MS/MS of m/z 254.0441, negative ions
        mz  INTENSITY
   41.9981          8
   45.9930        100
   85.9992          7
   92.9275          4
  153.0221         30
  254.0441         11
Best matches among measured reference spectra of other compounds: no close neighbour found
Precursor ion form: [M-H]-
Which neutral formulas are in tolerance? C15H10FNS (-1.7 ppm), C9H9F4NO3 (-1.9 ppm), C9H10ClN5O2 (-3.6 ppm); 13 CHNOPSFCl formulas within 5 ppm
What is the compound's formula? C9H10ClN5O2
Give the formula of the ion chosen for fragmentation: C9H9ClN5O2-
Fragmentation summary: 153.0221 C7H6ClN2-; 85.9992 CN3O2-; 45.9930 NO2-
Title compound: Imidacloprid
Give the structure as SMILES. O=[N+]([O-])NC1=NCCN1Cc1ccc(Cl)nc1
Instrument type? Orbitrap ID-X
CE: NCE 30%
